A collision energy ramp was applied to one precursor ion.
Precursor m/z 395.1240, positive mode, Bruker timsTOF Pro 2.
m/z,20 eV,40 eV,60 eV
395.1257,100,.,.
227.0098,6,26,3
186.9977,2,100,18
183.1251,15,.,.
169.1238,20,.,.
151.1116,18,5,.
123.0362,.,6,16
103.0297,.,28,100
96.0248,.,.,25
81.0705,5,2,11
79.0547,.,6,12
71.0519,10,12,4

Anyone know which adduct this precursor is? [M+H]+
Which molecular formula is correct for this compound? C16H21F3N2O4S
Library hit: N-{[1-(hydroxymethyl)cyclobutyl](oxolan-2-yl)methyl}-2-(trifluoromethyl)pyridine-3-sulfonamide
Structure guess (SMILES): O=S(=O)(NC(C1CCCO1)C1(CO)CCC1)c1cccnc1C(F)(F)F
